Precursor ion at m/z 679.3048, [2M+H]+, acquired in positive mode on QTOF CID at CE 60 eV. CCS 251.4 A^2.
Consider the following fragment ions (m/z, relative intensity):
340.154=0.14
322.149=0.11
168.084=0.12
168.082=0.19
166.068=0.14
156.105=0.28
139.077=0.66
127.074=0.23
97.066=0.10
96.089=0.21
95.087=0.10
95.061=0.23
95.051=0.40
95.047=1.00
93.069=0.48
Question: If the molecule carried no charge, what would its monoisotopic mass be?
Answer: 339.1482
Question: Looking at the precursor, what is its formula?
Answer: C34H45F2N2O10+
Question: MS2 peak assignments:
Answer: 168.082 C9H11FNO+, 127.074 C7H11O2+, 97.066 C6H9O+, 95.087 C7H11+, 95.047 C6H7O+, 93.069 C7H9+
Question: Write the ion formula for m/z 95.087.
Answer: C7H11+
Question: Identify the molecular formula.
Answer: C17H22FNO5
Question: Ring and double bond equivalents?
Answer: 7
Question: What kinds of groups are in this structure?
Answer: carboxylic acid, amide, methoxy, benzene ring, aryl fluoride
Question: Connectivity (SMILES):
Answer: COc1ccc(CC(=O)NCC(C(=O)O)C2CCOCC2)cc1F
